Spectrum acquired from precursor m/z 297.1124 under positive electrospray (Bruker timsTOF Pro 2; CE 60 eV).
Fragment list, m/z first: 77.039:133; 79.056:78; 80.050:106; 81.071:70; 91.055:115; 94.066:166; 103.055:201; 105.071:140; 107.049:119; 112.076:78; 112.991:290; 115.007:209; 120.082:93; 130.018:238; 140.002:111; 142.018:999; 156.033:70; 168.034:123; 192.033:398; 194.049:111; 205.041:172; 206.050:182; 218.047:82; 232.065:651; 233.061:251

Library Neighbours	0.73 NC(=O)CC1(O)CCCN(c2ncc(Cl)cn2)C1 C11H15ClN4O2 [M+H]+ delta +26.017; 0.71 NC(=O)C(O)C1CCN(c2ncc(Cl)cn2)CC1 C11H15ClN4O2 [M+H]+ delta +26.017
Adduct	[M+H]+
Formula	C13H17ClN4O2
Fragments	232.065 C12H11ClN3+; 192.033 C9H7ClN3+; 142.018 C5H5ClN3+
Groups	lactam; alcohol; piperidine; pyrimidine; aryl chloride
Smiles	O=C1NCC(O)CC12CCN(c1ncc(Cl)cn1)CC2
